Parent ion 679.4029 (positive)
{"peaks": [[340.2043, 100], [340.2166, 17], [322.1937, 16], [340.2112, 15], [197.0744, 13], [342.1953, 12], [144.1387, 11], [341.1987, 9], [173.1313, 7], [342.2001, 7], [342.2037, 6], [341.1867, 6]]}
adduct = [2M+H]+
neutral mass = 339.1980
formula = C17H29N3O2S
smiles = CC(C)Cc1ncc(CNC(=O)N(C)CC2CCCCC2O)s1
instrument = Bruker timsTOF Pro 2
collision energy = 40 eV
ccs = 265.2
